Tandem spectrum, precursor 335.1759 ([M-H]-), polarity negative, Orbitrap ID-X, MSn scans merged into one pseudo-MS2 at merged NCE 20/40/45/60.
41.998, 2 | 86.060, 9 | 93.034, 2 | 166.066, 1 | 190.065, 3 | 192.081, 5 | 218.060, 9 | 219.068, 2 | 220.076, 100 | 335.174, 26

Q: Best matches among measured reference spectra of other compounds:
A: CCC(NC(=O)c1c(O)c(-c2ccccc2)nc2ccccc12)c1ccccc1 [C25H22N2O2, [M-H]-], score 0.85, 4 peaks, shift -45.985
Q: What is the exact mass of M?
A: 336.1838
Q: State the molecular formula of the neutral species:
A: C21H24N2O2
Q: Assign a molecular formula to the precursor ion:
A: C21H23N2O2-
Q: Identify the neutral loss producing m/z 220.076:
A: C6H13NO
Q: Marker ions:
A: 41.998 = cyanate
Q: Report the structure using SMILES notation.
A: COc1ccc(C(CNC(=O)C(C)C)c2c[nH]c3ccccc23)cc1
Q: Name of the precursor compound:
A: N-[2-(1H-indol-3-yl)-2-(4-methoxyphenyl)ethyl]-2-methylpropanamide
